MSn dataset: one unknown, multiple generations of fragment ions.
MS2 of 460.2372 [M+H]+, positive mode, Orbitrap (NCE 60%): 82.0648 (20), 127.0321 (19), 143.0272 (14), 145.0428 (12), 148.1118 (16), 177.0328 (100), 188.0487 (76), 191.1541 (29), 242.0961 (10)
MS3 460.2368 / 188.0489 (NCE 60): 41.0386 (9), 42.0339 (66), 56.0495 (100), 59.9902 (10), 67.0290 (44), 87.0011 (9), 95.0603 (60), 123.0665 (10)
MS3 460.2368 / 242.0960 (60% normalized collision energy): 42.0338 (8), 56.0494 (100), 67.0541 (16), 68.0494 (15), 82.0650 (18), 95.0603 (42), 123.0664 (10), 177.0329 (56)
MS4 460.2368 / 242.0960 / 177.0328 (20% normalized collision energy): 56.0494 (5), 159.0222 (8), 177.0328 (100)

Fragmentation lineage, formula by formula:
C23H34N5O3S+, minus C17H24N2O gives C6H10N3O2S+
C23H34N5O3S+, minus C13H18N2O gives C10H16N3O2S+
Question: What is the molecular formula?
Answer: C23H33N5O3S
Question: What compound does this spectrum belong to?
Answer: 1-(2,5-DIMETHYLPHENYL)-4-{1-[(1-ETHYL-1H-IMIDAZOL-4-YL)SULFONYL]PIPERIDINE-4-CARBONYL}PIPERAZINE
Question: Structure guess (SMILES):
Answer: CCn1cnc(S(=O)(=O)N2CCC(C(=O)N3CCN(c4cc(C)ccc4C)CC3)CC2)c1
